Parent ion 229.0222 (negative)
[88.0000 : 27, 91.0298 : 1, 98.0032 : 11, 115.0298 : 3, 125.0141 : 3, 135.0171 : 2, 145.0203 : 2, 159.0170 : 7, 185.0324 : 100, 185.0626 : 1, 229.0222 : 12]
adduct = [M-H]-
formula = C9H5F3N2O2
smiles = O=C(O)c1ccn2cc(C(F)(F)F)nc2c1
name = 2-(trifluoromethyl)imidazo[1,2-a]pyridine-7-carboxylic acid
instrument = Orbitrap ID-X
collision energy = NCE 20/30/60 merged
